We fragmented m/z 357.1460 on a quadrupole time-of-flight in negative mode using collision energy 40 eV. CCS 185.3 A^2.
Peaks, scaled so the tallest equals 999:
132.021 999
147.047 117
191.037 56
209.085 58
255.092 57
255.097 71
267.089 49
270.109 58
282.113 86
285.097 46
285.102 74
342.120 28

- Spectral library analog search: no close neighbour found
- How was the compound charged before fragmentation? [M-H]-
- Elemental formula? C19H22N2O5
- RDBE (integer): 10
- Which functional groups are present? amide, methoxy, benzene ring, pyrrolidine, furan
- Elucidated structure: CNC(=O)C12CCOCC1CN(C(=O)c1coc3ccc(OC)cc13)C2
